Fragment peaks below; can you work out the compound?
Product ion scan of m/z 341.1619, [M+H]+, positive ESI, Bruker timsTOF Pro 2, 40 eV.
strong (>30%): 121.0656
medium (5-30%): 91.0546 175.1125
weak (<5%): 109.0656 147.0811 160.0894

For [M+H]+ the neutral molecule weighs 341.1619 - 1.0073 = 340.1546.
Within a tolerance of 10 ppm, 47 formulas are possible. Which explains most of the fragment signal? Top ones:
C18H20N4O3 +3.2 ppm, 100%
C18H28O2S2 +4.6 ppm, 100%
C17H24O7 +7.1 ppm, 100%
Although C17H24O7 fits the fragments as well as C18H20N4O3 does, the formula is C18H20N4O3 (+3.2 ppm, RDBE 11).
Fragments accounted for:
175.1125 C12H15O+, loss of C6H6N4O2
121.0656 C8H9O+, loss of C10H12N4O2
91.0546 C7H7+, loss of C11H14N4O3
Q: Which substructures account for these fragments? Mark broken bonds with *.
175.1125 *C1(c2cccc(OC)c2)CCCC1
Answer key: 5-[1-(3-methoxyphenyl)cyclopentyl]-3-[(5-methyl-1,2,4-oxadiazol-3-yl)methyl]-1,2,4-oxadiazole (C18H20N4O3); SMILES COc1cccc(C2(c3nc(Cc4noc(C)n4)no3)CCCC2)c1
